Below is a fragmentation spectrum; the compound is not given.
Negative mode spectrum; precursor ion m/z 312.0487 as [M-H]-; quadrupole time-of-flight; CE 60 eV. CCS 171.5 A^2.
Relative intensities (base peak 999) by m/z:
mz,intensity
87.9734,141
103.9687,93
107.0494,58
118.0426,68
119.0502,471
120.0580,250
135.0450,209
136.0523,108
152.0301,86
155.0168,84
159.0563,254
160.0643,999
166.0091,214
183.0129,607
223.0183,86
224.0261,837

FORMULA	C12H15N3O3S2
SMILES	COc1cc(C)c(S(=O)(=O)Nc2nnc(C)s2)cc1C
NAME	4-methoxy-2,5-dimethyl-N-(5-methyl-1,3,4-thiadiazol-2-yl)benzene-1-sulfonamide
